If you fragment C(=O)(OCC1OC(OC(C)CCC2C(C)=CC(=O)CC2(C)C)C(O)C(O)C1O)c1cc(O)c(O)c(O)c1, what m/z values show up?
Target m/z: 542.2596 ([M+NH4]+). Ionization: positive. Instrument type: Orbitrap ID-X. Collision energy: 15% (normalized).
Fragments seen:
# s, > 30 %
211.1697
# m, 5–30 %
171.0290 315.0717
# w, ≤ 5 %
153.0185 193.1589 297.0606 525.2328
